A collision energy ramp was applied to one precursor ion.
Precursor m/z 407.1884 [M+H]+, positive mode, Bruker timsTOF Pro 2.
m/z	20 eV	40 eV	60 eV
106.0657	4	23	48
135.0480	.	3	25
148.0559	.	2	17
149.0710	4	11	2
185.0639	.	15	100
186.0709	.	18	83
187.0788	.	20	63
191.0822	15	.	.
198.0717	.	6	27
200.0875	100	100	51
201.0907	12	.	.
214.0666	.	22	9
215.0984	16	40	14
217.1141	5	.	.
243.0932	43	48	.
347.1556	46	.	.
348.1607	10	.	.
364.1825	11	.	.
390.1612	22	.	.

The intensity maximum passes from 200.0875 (C13H11FN+) at low energy to 185.0639 (C12H8FN+) at high energy.
Q: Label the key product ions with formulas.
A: 390.1612 C23H21FN3O2+; 364.1825 C22H23FN3O+; 347.1556 C22H20FN2O+; 243.0932 C14H12FN2O+; 215.0984 C13H12FN2+; 214.0666 C13H9FNO+; 200.0875 C13H11FN+; 198.0717 C13H9FN+
Q: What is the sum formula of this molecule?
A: C23H23FN4O2
Q: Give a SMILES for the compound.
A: NC(=O)NC(CC(=O)N1CC=C(c2c[nH]c3cc(F)ccc23)CC1)c1ccccc1
Q: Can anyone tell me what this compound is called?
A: {3-[4-(6-fluoro-1H-indol-3-yl)-1,2,3,6-tetrahydropyridin-1-yl]-3-oxo-1-phenylpropyl}urea
